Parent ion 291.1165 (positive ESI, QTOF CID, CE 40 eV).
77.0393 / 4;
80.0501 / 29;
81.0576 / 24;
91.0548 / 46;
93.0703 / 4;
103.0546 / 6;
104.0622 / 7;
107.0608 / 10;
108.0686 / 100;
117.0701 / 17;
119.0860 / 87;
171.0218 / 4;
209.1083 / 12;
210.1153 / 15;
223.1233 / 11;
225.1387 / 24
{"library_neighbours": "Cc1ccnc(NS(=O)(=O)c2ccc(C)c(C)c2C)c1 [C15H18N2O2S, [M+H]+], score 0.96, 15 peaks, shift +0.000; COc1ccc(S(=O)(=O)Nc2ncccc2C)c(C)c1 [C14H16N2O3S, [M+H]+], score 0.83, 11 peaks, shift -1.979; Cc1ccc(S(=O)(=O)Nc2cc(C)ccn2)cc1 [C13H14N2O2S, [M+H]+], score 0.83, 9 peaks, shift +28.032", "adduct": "[M+H]+", "neutral_mass": "290.1089", "formula": "C15H18N2O2S", "fragments": "119.0860 C9H11+, 108.0686 C6H8N2+, 80.0501 C5H6N+", "diagnostic_ions": "77.0393 = phenyl", "smiles": "Cc1ccnc(NS(=O)(=O)c2cc(C)c(C)cc2C)c1"}
